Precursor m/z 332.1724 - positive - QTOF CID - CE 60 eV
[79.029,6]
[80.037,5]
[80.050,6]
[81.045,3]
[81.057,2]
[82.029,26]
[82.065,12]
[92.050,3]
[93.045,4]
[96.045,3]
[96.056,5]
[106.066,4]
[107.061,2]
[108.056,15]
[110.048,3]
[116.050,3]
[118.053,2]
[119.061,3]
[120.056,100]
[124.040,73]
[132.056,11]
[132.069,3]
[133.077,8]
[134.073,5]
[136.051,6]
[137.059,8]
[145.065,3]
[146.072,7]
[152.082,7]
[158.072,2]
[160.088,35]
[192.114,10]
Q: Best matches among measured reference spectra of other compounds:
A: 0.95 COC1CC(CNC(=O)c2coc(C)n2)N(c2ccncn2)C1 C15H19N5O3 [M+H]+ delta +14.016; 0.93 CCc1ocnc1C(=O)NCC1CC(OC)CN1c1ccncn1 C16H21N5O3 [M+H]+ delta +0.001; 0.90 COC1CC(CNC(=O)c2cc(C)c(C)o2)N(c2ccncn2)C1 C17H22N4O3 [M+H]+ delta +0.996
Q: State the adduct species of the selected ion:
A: [M+H]+
Q: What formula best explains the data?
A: C16H21N5O3
Q: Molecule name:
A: N-{[(2R,4R)-4-methoxy-1-(pyrimidin-4-yl)pyrrolidin-2-yl]methyl}-2,5-dimethyl-1,3-oxazole-4-carboxamide
Q: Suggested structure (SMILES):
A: COC1CC(CNC(=O)c2nc(C)oc2C)N(c2ccncn2)C1
